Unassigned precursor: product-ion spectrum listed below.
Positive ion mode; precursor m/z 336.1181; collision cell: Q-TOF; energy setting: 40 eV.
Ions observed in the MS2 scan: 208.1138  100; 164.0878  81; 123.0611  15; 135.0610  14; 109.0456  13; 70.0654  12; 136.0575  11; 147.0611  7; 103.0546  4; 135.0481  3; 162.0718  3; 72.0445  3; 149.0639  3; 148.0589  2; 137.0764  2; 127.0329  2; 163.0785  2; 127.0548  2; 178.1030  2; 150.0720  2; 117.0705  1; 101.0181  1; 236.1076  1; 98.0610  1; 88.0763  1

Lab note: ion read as [M+H]+, so M = 336.1181 - 1.0073 = 335.1108 Da.
Candidates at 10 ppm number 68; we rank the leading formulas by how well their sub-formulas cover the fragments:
C16H18FN3O2S +1.3 ppm, 100%
C13H19F2N3O3S -2.1 ppm, 100%
C13H16F3N3O4 +4.6 ppm, 100%
Fragments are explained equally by C16H18FN3O2S and C13H16F3N3O4; identified formula C16H18FN3O2S (+1.3 ppm, RDBE 9).
Peak-by-peak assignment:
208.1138 C12H15FNO+, loss of C4H4N2OS
164.0878 C10H11FN+, loss of C6H8N2O2S
147.0611 C10H8F+, loss of C6H11N3O2S
135.0610 C9H8F+, loss of C7H11N3O2S
123.0611 C8H8F+, loss of C8H11N3O2S
109.0456 C7H6F+, loss of C9H13N3O2S; fluorobenzyl
103.0546 C8H7+, loss of C8H12FN3O2S
70.0654 C4H8N+, loss of C12H11FN2O2S
Assign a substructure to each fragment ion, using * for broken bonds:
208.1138 *C(C)N1CCOC(c2ccc(F)cc2)C1
123.0611 *CC(*)c1ccc(F)cc1
109.0456 *C(*)c1ccc(F)cc1
The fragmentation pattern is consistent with CC(C(=O)Nc1nccs1)N1CCOC(c2ccc(F)cc2)C1, formula C16H18FN3O2S.
